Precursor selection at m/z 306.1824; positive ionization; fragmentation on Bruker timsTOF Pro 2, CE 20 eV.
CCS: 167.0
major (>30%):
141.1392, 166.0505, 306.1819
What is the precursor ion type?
[M+H]+
Formula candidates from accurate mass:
C16H23N3O3 (+3.9 ppm), C14H20FN7 (-4.3 ppm), C10H24N7O2P (+7.3 ppm), C9H20FN9O2 (+8.9 ppm), C21H23NO (-9.3 ppm); 17 CHNOPSFCl formulas within 10 ppm
What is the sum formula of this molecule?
C16H23N3O3
Q: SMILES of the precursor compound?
Cc1cc(O)cc(=O)n1CC(=O)N1CC2CN(C)CC2(C)C1
